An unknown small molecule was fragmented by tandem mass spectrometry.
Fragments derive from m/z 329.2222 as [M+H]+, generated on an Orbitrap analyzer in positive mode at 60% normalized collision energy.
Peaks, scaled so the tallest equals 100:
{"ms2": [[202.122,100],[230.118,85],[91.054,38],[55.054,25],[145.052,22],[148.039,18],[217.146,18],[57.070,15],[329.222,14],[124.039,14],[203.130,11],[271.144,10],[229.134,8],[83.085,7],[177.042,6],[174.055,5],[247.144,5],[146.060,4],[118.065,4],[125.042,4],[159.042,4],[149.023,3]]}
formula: C20H28N2O2
smiles: CC(C)(C)C1COC(c2cccc(C3=NC(C(C)(C)C)CO3)c2)=N1
